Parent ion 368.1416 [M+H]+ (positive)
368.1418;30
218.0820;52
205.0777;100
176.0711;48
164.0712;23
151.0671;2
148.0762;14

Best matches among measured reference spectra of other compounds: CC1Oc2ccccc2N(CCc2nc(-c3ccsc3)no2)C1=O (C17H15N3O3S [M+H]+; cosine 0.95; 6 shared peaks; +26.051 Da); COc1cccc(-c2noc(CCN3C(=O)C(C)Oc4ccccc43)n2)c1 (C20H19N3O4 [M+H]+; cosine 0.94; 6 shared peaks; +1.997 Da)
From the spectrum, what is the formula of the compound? C20H18FN3O3
Which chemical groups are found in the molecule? lactam, benzene ring, aryl fluoride
What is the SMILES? Cc1ccc(-c2noc(CCN3C(=O)C(C)Oc4ccccc43)n2)cc1F
MS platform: Bruker timsTOF Pro 2
Collision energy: 20 eV
Collision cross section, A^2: 185.0
